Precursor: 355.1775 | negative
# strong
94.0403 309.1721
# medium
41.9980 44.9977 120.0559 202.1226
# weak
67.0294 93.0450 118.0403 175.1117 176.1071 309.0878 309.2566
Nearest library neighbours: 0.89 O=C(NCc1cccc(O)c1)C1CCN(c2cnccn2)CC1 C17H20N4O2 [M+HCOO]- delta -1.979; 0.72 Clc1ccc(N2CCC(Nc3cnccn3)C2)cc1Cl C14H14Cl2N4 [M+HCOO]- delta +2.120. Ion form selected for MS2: [M+HCOO]-. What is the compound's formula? C18H22N4O. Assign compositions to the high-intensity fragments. 309.1721 C18H21N4O-, 41.9980 CNO-. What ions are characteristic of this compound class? 41.9980 = cyanate. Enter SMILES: CC(C)(C)c1ccc(C(=O)N2CC(Nc3ccncn3)C2)cc1. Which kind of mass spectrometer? Orbitrap ID-X. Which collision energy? merged NCE 15/20/60.
